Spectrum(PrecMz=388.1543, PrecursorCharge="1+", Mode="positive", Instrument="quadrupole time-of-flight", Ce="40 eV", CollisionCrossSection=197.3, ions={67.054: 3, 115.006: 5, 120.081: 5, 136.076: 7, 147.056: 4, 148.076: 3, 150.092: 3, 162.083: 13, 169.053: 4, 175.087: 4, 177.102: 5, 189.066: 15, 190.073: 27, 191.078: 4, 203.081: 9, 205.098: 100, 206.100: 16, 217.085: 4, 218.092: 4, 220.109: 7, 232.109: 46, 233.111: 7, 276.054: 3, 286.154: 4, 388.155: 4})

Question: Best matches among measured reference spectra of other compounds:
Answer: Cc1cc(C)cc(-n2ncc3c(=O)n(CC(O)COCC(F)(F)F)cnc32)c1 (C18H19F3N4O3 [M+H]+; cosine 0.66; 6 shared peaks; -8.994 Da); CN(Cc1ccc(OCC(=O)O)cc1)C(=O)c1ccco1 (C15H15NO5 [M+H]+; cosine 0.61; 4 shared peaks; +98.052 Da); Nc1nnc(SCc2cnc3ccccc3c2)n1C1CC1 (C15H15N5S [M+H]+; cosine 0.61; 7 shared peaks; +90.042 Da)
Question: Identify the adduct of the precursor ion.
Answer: [M+H]+
Question: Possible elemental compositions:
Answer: C19H22ClN5O2 (+2.1 ppm), C25H22FNS (+3.4 ppm), C12H27ClFN7S2 (+7.3 ppm), C18H27FNO3PS (+9.5 ppm); 98 CHNOPSFCl formulas within 10 ppm
Question: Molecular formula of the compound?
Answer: C19H22ClN5O2
Question: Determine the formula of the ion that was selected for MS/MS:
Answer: C19H23ClN5O2+
Question: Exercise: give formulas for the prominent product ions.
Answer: 232.109 C12H14N3O2+, 205.098 C11H13N2O2+, 189.066 C10H9N2O2+
Question: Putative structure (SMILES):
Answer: c1(C)noc2nc(C(C)C)cc(C(=O)N3CCC(n4cc(Cl)cn4)CC3)c12
